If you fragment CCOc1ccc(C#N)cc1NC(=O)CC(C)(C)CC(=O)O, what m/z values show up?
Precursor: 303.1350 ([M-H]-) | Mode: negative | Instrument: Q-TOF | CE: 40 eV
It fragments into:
| m/z | rel. int. |
|---|---|
| 97.065 | 7 |
| 132.033 | 90 |
| 133.040 | 100 |
| 156.033 | 4 |
| 157.041 | 6 |
| 159.020 | 12 |
| 213.103 | 14 |
